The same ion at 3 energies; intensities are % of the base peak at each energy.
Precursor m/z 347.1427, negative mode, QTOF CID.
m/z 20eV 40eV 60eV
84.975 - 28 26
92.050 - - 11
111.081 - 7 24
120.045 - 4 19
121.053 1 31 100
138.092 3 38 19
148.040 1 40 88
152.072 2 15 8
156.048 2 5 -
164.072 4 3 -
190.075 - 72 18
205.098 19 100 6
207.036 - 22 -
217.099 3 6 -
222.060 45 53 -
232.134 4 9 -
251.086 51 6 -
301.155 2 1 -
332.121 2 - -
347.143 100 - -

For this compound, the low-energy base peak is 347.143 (C18H23N2O3S-) and the high-energy base peak is 121.053 (C7H7NO-).
{"adduct": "[M-H]-", "formula": "C18H24N2O3S", "smiles": "COc1ccc(NC(=O)C2CSCN2C(=O)C2CCCC2)c(C)c1", "name": "3-cyclopentanecarbonyl-N-(4-methoxy-2-methylphenyl)-1,3-thiazolidine-4-carboxamide"}
